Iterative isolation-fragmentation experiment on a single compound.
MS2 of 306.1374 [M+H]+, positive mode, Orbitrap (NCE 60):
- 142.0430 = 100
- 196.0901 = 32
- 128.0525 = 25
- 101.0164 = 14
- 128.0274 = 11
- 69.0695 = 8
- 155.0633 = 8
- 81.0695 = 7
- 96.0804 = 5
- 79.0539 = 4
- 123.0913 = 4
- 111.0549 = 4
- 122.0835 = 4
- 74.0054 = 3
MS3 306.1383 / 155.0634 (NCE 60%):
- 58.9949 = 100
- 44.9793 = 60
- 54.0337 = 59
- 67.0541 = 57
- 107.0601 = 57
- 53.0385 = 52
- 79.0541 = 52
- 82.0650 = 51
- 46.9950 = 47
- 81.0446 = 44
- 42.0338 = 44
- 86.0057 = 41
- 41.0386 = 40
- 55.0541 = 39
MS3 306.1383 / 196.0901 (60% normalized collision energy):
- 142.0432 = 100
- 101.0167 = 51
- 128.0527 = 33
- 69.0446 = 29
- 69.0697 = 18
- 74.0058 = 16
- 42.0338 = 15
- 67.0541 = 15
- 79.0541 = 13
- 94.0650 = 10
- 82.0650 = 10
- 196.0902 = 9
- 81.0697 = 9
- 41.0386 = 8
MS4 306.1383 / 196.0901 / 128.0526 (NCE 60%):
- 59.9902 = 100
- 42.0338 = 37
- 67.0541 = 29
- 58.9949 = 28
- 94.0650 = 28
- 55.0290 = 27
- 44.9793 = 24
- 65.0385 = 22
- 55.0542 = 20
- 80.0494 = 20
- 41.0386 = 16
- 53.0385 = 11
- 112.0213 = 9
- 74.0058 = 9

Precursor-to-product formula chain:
C14H20N5OS+, minus C7H9N3O gives C7H11N2S+
C14H20N5OS+, minus C5H6N2O gives C9H14N3S+
FORMULA: C14H19N5OS
SMILES: Cc1cnc(OCC2CCCN(c3nc(C)ns3)C2)nc1
